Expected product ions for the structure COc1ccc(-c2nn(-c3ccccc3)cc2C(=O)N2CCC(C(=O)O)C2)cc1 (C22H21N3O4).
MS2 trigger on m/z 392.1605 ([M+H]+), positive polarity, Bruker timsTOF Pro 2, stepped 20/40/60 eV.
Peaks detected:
#MZ	Relative intensity	Annotation
77.0395	3	C6H5+
104.0502	5
146.0609	9
174.0559	8
206.0829	3
234.0796	9
262.0745	4	C16H10N2O2+
277.0982	100	C17H13N2O2+
392.1613	44	C22H22N3O4+
